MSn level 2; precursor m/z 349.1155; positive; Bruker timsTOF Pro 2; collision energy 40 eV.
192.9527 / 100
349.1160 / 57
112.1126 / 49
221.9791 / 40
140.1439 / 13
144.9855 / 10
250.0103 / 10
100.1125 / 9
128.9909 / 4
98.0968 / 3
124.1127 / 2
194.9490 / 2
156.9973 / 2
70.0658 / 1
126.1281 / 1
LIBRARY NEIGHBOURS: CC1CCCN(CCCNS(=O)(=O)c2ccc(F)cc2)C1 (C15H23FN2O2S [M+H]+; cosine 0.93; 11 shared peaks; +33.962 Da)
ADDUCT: [M+H]+
NEUTRAL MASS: 348.1075
FORMULA: C15H22ClFN2O2S
FRAGMENTS: 250.0103 C9H10ClFNO2S+; 221.9791 C7H6ClFNO2S+; 192.9527 C6H3ClFO2S+; 140.1439 C9H18N+; 128.9909 C6H3ClF+; 112.1126 C7H14N+; 100.1125 C6H14N+; 98.0968 C6H12N+
SMILES: CC1CCN(CCCNS(=O)(=O)c2ccc(Cl)cc2F)CC1
